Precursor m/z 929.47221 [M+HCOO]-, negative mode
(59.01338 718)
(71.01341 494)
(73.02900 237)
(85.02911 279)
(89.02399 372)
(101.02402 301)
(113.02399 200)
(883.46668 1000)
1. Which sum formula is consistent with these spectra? C45H72O17
2. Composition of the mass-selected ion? C46H73O19-
3. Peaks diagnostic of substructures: 113.02399 = hexuronic-acid or hexose ring fragment; 59.01338 = acetate or sugar cross-ring ion
4. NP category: Terpenoids > Steroids > Spirostane steroids
5. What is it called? Pennogenin 3-O-beta-chacotrioside
6. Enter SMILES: CC1CCC2(OC1)OC1CC3C4CC=C5CC(OC6OC(CO)C(OC7OC(C)C(O)C(O)C7O)C(O)C6OC6OC(C)C(O)C(O)C6O)CCC5(C)C4CCC3(C)C1(O)C2C
7. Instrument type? Orbitrap ID-X
8. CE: NCE 15/20/60 merged
